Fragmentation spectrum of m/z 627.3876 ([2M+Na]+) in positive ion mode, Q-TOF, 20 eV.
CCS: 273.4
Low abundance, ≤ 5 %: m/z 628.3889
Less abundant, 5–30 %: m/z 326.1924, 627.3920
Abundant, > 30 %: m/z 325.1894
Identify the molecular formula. C18H26N2O2. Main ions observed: 325.1894 C18H26N2NaO2+.
